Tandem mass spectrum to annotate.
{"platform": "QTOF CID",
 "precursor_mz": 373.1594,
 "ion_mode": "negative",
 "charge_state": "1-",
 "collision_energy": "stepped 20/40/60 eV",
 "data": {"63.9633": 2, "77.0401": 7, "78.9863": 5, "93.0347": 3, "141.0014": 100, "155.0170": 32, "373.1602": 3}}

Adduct [M-H]- -> M = 373.1594 + 1.0073 = 374.1667 Da
Tolerance 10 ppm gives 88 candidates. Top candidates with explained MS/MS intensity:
C20H26N2O3S +0.7 ppm, 100%
C10H24F2N8O3S +1.8 ppm, 100%
C17H27FN2O4S -2.4 ppm, 100%
C16H30F3O2PS +2.8 ppm, 100%
C18H31O4PS -3.7 ppm, 100%
C20H26N2O3S and C18H31O4PS explain the fragments about equally well. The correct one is C20H26N2O3S (+0.7 ppm, RDBE 9).
Interpreting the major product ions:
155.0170 C7H7O2S-, loss of C13H18N2O
141.0014 C6H5O2S-, loss of C14H20N2O
78.9863 CH3O2S-, loss of C19H22N2O
77.0401 C6H5-, loss of C14H20N2O3S
Matched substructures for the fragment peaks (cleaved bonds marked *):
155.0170 *CS(=O)(=O)c1ccccc1
141.0014 *S(=O)(=O)c1ccccc1
78.9863 *CS(*)(=O)=O
77.0401 *c1ccccc1
Compound: CCC(CS(=O)(=O)c1ccccc1)NC(=O)c1cccn1C1CCCC1; Formula: C20H26N2O3S
